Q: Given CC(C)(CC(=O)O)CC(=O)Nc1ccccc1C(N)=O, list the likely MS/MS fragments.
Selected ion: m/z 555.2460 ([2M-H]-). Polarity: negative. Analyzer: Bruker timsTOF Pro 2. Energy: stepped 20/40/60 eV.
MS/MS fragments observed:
major (above 30% of base peak)	259.1085 [C14H15N2O3-]; 277.1196 [C14H17N2O4-]
moderate (5-30%)	117.0463 [C7H5N2-]; 135.0570 [C7H7N2O-]; 141.0551 [C7H9O3-]; 215.1182 [C13H15N2O-]
minor (below 5%)	97.0644 [C6H9O-]; 159.0565 [C9H7N2O-]
